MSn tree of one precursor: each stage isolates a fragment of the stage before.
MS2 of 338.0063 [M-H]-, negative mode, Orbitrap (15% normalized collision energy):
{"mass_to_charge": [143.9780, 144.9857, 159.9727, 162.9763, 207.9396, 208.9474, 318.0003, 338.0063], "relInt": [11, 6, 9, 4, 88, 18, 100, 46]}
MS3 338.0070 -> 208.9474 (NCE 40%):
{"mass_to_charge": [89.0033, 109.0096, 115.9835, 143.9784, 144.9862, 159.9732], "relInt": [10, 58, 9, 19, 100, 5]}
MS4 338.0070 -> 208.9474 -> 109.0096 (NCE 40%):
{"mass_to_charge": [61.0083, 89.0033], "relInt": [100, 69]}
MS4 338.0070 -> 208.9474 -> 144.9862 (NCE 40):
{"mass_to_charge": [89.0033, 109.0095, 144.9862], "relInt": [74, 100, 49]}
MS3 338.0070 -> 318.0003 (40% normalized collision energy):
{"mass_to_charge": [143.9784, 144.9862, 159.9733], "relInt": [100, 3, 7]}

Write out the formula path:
C12H11ClF2NO4S- -(FH)-> C12H10ClFNO4S-
formula: C12H12ClF2NO4S
smiles: O=C(NS(=O)(=O)c1c(Cl)ccc(F)c1F)C1CCCCO1
